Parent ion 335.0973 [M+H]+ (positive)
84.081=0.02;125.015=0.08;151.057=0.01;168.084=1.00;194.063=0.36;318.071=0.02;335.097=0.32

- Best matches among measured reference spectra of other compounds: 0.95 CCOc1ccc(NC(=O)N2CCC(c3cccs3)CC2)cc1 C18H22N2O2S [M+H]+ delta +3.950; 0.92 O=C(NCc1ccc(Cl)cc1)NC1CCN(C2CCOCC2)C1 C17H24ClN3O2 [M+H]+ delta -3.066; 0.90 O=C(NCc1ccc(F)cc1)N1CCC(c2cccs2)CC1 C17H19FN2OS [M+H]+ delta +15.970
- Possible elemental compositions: C15H15FN4O2S (+0.1 ppm), C16H21Cl2FO2 (-0.7 ppm), C9H15ClN8O4 (-1.4 ppm), C17H19ClN2OS (-1.9 ppm), C11H24Cl2N2O3S (+4.7 ppm); 43 CHNOPSFCl formulas within 5 ppm
- Elemental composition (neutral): C17H19ClN2OS
- What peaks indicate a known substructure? 125.015 = chlorobenzyl, 84.081 = tetrahydropyridinium (piperidine type)
- Functional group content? urea; benzene ring; piperidine; thiophene; aryl chloride
- Annotated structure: O=C(NCc1ccc(Cl)cc1)N1CCC(c2ccsc2)CC1
- Instrument: Orbitrap ID-X
- Which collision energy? 20% (normalized)
